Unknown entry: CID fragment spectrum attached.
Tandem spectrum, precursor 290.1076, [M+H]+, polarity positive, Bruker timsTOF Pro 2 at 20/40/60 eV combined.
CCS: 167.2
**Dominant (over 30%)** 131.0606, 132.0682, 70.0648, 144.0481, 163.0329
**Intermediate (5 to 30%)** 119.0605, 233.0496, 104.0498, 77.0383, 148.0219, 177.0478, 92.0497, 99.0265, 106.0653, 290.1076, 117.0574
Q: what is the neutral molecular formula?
C13H15N5OS
Suggested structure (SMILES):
O=C(CSCc1nnnn1-c1ccccc1)NC1CC1
